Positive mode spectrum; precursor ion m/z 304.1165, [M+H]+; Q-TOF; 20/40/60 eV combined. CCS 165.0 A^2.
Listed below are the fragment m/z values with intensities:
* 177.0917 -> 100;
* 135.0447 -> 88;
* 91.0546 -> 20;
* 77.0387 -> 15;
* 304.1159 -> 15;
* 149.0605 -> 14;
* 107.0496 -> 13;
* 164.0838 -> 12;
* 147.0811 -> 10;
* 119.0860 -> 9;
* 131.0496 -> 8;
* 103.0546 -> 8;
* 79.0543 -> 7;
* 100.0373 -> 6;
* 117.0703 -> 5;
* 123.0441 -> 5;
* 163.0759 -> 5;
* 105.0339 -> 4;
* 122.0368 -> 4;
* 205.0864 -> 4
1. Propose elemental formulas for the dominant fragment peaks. 131.0496 C9H7O+, 119.0860 C9H11+, 107.0496 C7H7O+, 91.0546 C7H7+, 77.0387 C6H5+
2. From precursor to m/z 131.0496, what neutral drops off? C5H10F3NO2
3. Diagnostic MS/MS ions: 91.0546 = benzyl/tropylium; 77.0387 = phenyl
4. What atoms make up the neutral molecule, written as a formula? C14H16F3NO3
5. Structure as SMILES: CC1(C)Cc2cccc(OCC(=O)NCC(F)(F)F)c2O1
